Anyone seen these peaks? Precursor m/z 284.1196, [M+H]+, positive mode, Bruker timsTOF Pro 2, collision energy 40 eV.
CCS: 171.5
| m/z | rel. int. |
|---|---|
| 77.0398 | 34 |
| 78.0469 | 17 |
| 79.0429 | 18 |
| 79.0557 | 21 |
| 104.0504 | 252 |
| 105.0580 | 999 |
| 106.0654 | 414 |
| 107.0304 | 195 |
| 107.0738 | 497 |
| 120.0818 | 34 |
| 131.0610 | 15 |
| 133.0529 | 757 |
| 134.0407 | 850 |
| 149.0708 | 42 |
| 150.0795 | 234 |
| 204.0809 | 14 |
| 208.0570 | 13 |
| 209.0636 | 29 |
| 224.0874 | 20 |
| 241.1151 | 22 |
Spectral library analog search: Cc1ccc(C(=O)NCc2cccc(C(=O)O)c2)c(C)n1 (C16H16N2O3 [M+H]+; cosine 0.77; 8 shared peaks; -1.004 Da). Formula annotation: C16H14FN3O. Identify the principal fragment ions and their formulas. 150.0795 C8H10N2O+; 134.0407 C8H5FN+; 133.0529 C8H7NO+; 107.0304 C7H4F+; 106.0654 C7H8N+. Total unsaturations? 11. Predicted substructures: amide; aniline nitrogen; nitrile; benzene ring; aryl fluoride. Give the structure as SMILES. Cc1c(NCc2cc(C#N)ccc2F)cccc1C(N)=O.
